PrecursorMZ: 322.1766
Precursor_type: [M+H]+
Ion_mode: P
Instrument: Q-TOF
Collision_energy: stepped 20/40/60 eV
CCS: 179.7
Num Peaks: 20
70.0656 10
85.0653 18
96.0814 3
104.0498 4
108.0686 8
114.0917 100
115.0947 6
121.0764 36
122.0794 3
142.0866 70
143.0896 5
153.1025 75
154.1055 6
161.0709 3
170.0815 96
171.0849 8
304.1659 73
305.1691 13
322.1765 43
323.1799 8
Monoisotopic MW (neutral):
321.1689
Assigned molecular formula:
C16H23N3O4
Can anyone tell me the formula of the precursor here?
C16H24N3O4+
Structure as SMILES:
COCCc1ccnc(NC(=O)CN2CCCCC(O)C2=O)c1
